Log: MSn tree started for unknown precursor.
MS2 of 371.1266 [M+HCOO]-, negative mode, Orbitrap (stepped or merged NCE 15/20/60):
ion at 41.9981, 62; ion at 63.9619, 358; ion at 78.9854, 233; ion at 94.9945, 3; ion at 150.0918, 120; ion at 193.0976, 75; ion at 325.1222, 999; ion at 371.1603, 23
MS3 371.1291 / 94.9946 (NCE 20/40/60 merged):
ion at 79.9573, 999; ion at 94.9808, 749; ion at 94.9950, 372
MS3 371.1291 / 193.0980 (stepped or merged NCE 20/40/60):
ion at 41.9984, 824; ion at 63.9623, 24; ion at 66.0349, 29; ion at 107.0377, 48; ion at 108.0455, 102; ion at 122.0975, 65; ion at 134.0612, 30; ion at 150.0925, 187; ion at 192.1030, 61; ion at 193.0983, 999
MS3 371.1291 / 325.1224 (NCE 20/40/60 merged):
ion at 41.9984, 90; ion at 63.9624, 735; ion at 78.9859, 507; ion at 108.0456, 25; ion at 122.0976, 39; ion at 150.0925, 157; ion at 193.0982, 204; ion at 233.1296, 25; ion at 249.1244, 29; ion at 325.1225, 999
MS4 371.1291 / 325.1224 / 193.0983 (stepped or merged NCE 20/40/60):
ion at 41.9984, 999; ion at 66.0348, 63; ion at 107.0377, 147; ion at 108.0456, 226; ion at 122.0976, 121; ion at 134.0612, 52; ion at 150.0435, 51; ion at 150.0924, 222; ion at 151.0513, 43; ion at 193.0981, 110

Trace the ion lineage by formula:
C16H23N2O6S-, minus C6H10O4S gives C10H13N2O2-
C16H23N2O6S-, minus CH2O2 gives C15H21N2O4S-, minus C5H8O2S gives C10H13N2O2-
Q: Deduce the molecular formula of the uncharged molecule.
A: C15H22N2O4S
Q: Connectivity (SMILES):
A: CC(C)Cc1cc(C(=O)NC2(C)CCS(=O)(=O)C2)cc(=O)[nH]1
